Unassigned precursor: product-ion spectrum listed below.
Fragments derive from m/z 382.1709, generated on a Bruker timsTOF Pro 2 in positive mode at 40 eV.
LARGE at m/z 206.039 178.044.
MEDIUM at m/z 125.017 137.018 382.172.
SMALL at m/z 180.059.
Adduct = [M+H]+
Formula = C20H23N5OS
Smiles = Cc1nc(-c2cnn(C)c2)sc1C(=O)N1CC(CN)C(c2ccccc2)C1
